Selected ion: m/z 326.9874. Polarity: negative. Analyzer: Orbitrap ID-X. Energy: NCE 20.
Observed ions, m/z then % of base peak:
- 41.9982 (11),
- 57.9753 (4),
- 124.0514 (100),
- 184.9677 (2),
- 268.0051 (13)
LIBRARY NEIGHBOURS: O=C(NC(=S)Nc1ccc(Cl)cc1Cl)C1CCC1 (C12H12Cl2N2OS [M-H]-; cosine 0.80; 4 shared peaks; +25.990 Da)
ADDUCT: [M-H]-
FORMULA: C12H10Cl2N4OS
GROUPS: amide, aniline nitrogen, benzene ring, pyrazole, aryl chloride
SMILES: Cn1nccc1C(=O)NC(=S)Nc1cc(Cl)cc(Cl)c1
NAME: 1-(3,5-Dichloro-phenyl)-3-(2-methyl-2H-pyrazole-3-carbonyl)-thiourea
